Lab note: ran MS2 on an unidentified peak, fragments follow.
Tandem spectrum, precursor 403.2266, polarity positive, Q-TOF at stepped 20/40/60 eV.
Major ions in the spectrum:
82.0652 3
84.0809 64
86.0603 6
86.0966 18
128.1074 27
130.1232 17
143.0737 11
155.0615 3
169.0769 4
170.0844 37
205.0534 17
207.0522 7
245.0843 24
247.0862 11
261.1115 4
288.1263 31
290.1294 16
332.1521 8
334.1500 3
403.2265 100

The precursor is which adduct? [M+H]+. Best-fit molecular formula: C22H31ClN4O. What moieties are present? alcohol; tertiary amine; benzene ring; pyrazole; aryl chloride. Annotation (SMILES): C1CC1N(C)CC(O)CN1Cc2cnn(-c3ccccc3Cl)c2CC(C)(C)C1.
